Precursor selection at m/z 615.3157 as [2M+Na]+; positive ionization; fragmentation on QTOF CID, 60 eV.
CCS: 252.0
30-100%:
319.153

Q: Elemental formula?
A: C17H20N4O
Q: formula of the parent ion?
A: C34H40N8NaO2+
Q: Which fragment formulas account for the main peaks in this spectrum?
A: 319.153 C17H20N4NaO+
